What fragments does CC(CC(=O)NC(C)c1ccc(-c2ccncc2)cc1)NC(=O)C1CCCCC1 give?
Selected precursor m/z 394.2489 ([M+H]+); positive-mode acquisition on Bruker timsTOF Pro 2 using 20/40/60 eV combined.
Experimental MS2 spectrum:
(83.086 124) = C6H11+, (167.074 136) = C12H9N+, (182.097 1000) = C13H12N+, (196.134 213) = C11H18NO2+, (199.124 170) = C13H15N2+, (267.149 204) = C17H19N2O+, (394.249 689) = C24H32N3O2+
